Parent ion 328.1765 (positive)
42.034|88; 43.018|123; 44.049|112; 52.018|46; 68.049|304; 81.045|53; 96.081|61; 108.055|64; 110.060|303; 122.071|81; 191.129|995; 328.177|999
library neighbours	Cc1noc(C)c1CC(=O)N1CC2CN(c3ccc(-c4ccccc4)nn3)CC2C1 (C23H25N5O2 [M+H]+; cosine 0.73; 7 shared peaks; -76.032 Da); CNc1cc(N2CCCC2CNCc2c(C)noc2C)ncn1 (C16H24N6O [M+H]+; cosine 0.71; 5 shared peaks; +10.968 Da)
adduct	[M+H]+
formula	C17H21N5O2
smiles	Cc1noc(C)c1CC(=O)N1CC2CN(c3cnccn3)CC2C1
instrument	Orbitrap ID-X, MSn scans merged into one pseudo-MS2
collision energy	stepped or merged NCE 20/40/45/60
